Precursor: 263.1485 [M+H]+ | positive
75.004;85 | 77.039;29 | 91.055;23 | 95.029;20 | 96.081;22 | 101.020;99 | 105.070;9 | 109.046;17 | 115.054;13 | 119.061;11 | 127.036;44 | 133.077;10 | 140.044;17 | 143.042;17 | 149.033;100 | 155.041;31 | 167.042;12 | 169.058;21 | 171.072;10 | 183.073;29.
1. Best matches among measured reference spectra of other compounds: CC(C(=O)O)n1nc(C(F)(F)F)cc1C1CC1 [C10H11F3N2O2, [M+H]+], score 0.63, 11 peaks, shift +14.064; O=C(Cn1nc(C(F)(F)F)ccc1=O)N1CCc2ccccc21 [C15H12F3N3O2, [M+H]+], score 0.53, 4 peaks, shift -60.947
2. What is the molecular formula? C11H17F3N4
3. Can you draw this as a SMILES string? c1(C(F)(F)F)cc(C2CCCN(CCN)C2)n[nH]1
4. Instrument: Bruker timsTOF Pro 2
5. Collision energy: 60 eV
6. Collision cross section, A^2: 154.7
